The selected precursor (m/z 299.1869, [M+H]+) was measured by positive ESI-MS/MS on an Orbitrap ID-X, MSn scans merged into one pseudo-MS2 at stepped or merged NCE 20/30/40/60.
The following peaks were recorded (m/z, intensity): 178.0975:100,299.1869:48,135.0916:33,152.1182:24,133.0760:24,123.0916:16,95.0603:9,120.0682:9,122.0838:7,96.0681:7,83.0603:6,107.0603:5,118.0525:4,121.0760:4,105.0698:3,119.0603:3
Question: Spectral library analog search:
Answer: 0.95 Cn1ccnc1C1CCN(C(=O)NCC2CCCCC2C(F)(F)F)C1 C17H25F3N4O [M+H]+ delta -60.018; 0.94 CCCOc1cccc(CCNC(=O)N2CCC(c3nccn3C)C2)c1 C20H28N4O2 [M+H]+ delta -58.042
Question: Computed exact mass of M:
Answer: 298.1794
Question: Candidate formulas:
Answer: C9H24ClFN8 (-0.1 ppm), C17H22N4O (+0.9 ppm), C17H30S2 (+2.5 ppm), C14H23FN4O2 (-3.0 ppm); 7 CHNOPSFCl formulas within 5 ppm
Question: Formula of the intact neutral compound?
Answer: C17H22N4O
Question: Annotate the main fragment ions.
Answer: 178.0975 C9H12N3O+; 152.1182 C8H14N3+; 135.0916 C8H11N2+; 133.0760 C8H9N2+; 123.0916 C7H11N2+
Question: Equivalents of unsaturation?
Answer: 9
Question: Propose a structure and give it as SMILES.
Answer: Cn1ccnc1C1CCN(C(=O)NCCc2ccccc2)C1
